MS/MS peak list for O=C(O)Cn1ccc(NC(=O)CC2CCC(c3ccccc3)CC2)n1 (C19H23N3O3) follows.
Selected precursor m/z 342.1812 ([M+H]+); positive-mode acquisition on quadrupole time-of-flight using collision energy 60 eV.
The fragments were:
69.0451 7 C3H5N2+
79.0294 5 C4H3N2+
91.0543 40 C7H7+
96.0557 100 C4H6N3+
117.0699 4 C9H9+
129.0704 4 C10H9+
155.0862 9 C12H11+
Ion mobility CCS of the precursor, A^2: 195.7
